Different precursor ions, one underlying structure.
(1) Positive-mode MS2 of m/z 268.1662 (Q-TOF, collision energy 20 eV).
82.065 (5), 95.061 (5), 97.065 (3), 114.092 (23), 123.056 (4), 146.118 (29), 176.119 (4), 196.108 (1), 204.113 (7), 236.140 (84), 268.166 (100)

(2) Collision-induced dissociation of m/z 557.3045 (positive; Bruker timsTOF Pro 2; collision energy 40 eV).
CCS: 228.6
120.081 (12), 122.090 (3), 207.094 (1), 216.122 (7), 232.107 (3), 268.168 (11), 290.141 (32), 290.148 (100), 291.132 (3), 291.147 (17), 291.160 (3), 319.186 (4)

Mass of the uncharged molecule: 267.1589 from 268.1662 as [M+H]+, 267.1576 from 557.3045 as [2M+Na]+.
- What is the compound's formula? C13H21N3O3
- Product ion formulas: from the [2M+Na]+ precursor, 290.148 C13H21N3NaO3+; 232.107 C12H14N3O2+
- Resolved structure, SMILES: COCC1CC(OC)CN1C(=O)Cc1ccnn1C
